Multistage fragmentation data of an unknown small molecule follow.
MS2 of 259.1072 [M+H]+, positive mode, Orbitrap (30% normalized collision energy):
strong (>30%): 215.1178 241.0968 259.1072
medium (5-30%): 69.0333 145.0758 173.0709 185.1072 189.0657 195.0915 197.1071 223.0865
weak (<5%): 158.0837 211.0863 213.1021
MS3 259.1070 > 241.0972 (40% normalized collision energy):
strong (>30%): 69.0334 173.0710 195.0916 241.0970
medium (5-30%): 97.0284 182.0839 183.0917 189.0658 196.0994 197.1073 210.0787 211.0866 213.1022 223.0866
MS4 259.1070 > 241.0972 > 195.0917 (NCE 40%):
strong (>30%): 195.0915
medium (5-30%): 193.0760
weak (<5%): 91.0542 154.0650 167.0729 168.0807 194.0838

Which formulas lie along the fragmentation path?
C14H15N2O3+ -(H2O)-> C14H13N2O2+ -(CH2O2)-> C13H11N2+
{"formula": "C14H14N2O3", "smiles": "O=C(O)C1CCOC1c1nccn1-c1ccccc1"}
